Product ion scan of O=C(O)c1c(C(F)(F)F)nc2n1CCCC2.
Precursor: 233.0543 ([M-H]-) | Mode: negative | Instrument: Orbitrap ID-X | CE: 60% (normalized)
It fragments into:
# +++, > 30 %
187.048 [C8H6F3N2-] / 169.057 [C8H7F2N2-] / 161.032 [C6H4F3N2-] / 106.998 / 96.025 / 88.000 / 66.034
# ++, 5–30 %
149.051 [C8H6FN2-]
